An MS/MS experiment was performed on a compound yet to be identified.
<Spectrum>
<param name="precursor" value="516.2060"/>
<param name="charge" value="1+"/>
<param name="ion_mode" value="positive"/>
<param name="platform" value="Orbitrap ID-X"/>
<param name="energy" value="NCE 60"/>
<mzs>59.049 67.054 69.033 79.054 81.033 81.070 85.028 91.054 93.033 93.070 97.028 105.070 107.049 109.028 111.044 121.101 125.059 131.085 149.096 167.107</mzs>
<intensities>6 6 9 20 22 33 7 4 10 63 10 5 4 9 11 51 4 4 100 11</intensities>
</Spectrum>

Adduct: [M+NH4]+
Precursor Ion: C23H34NO12+
Formula: C23H30O12
Rdbe: 9
Class: Lipids and lipid-like molecules / Saccharolipids
Groups: carboxylic acid, ester, phenol, alcohol, glycoside, benzene ring
Smiles: CC(C)(O)C1CC=C(C(=O)OCC2OC(Oc3c(O)cc(C(=O)O)cc3O)C(O)C(O)C2O)CC1
